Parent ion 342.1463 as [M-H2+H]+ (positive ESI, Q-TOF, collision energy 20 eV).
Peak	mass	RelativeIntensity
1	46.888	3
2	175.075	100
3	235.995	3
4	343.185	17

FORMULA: C18H21N3O4
FRAGMENTS: 175.075 C11H11O2+
SMILES: C1OCC(Oc2cn[nH]c2)C1NC(=O)c1ccc(OC)c(C2CC2)c1
NAME: 3-cyclopropyl-4-methoxy-N-[(3S,4S)-4-(1H-pyrazol-4-yloxy)oxolan-3-yl]benzamide
